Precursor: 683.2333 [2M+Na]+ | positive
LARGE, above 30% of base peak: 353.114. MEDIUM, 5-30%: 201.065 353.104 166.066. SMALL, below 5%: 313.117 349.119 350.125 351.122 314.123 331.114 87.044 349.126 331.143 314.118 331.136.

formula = C17H18N2O5
fragments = 313.117 C17H17N2O4+, 201.065 C9H10N2NaO2+, 166.066 C12H8N+
groups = carboxylic acid; amide; carbamate; benzene ring
smiles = O=C(O)C1CC=CCC1C(=O)Nc1ccc(N2CCOC2=O)cc1
name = 6-{[4-(2-oxo-1,3-oxazolidin-3-yl)phenyl]carbamoyl}cyclohex-3-ene-1-carboxylic acid
instrument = Bruker timsTOF Pro 2
collision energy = 40 eV
